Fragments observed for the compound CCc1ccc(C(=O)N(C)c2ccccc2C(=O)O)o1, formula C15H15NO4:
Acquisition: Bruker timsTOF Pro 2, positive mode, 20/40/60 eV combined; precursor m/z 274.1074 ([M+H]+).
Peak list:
123.0445 | 100 C7H7O2+
134.0605 | 64 C8H8NO+
116.0500 | 8 C8H6N+
77.0388 | 8 C6H5+
106.0654 | 7 C7H8N+
91.0546 | 6 C7H7+
256.0977 | 4 C15H14NO3+
79.0542 | 3 C6H7+
108.0211 | 3 C6H4O2+
67.0544 | 3 C5H7+
65.0386 | 2 C5H5+
CCS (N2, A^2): 157.6
